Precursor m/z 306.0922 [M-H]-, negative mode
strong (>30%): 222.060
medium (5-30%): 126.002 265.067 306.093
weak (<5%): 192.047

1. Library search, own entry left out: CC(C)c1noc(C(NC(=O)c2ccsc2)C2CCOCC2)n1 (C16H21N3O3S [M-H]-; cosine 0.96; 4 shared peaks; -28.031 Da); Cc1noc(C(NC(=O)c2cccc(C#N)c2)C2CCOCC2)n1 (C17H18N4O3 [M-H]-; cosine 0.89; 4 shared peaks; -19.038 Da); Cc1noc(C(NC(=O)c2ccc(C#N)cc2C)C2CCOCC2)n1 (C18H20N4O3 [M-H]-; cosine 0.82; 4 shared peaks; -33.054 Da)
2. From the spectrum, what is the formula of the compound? C14H17N3O3S
3. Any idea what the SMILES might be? Cc1noc(C(NC(=O)c2ccsc2)C2CCOCC2)n1
4. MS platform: Bruker timsTOF Pro 2
5. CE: 20 eV
6. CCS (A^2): 176.2
